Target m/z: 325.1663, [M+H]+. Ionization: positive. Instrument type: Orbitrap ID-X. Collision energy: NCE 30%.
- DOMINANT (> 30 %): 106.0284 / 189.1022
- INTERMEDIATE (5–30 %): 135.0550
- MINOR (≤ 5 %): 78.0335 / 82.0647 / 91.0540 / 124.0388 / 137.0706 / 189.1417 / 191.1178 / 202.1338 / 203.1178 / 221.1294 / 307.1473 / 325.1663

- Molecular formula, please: C18H20N4O2
- Can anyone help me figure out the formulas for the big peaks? 189.1022 C11H13N2O+; 135.0550 C7H7N2O+; 106.0284 C6H4NO+
